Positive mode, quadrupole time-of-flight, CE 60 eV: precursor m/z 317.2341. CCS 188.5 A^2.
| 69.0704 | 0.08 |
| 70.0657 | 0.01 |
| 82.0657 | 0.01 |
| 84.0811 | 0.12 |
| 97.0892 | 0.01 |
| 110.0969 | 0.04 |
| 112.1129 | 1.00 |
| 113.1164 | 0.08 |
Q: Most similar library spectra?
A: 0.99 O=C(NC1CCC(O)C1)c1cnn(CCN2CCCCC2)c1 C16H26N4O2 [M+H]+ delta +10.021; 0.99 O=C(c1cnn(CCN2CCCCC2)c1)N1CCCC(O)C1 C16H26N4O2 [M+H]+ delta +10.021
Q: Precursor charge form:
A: [M+H]+
Q: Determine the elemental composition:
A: C18H28N4O
Q: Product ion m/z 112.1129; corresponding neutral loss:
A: C11H15N3O
Q: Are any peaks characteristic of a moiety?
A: 84.0811 = tetrahydropyridinium (piperidine type)
Q: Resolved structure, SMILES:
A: O=C(c1cnn(CCN2CCCCC2)c1)N1CC2CCCC2C1
